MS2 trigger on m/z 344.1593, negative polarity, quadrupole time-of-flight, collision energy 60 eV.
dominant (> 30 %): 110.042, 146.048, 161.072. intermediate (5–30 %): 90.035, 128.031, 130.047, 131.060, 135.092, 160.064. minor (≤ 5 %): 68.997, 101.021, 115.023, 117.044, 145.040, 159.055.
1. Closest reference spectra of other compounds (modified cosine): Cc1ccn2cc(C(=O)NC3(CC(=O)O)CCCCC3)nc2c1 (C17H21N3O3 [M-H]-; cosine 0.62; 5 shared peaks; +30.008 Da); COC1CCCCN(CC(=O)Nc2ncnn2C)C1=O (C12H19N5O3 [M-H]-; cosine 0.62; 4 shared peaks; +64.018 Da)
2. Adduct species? [M-H]-
3. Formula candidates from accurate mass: C16H22F3N3O2 (+0.5 ppm), C13H24ClN7O2 (-4.1 ppm), C15H28N3O2PS (+7.5 ppm), C18H29ClFNS (-8.0 ppm), C15H30Cl2FNO2 (+8.2 ppm); 45 CHNOPSFCl formulas within 10 ppm
4. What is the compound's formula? C16H22F3N3O2
5. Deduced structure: COC1(C(F)(F)F)CCN(C(=O)Nc2c(C)cc(C)nc2C)CC1
6. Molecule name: 4-methoxy-4-(trifluoromethyl)-N-(2,4,6-trimethylpyridin-3-yl)piperidine-1-carboxamide
